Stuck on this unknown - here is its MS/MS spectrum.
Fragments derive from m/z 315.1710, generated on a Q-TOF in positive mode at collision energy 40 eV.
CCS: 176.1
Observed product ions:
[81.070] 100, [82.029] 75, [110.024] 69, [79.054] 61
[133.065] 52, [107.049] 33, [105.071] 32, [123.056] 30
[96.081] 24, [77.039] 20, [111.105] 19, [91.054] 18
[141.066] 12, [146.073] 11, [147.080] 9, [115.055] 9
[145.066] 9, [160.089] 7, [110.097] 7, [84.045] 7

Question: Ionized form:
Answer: [M+H]+
Question: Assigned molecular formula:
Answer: C18H22N2O3
Question: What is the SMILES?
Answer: Cc1cc(C(=O)N(C)C2CC(Oc3ccccc3)C2(C)C)on1
